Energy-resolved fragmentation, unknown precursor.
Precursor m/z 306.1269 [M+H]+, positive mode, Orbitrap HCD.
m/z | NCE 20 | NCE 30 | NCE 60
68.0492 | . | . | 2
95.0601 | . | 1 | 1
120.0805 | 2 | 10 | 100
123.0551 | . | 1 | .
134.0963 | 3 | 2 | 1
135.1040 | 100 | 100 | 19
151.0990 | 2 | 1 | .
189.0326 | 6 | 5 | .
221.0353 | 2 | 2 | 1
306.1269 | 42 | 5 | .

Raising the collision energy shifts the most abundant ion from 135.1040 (C9H13N+) to 120.0805 (C8H10N+).
Fragments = 135.1040 C9H13N+, 120.0805 C8H10N+
Formula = C15H19N3O2S
Smiles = c1(CC)cccc(C)c1NS(=O)(=O)c1cnc2n1CCC2
